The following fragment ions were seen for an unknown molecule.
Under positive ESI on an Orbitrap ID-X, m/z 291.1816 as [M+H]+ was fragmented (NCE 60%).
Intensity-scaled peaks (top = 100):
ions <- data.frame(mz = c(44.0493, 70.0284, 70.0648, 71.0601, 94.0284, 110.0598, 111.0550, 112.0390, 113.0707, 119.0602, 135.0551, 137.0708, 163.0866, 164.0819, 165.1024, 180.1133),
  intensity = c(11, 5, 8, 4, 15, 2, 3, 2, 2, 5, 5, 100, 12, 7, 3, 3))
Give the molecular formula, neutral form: C15H22N4O2. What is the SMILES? CCOc1cccc(N2CCN(C(=O)NC3CC3)CC2)n1.
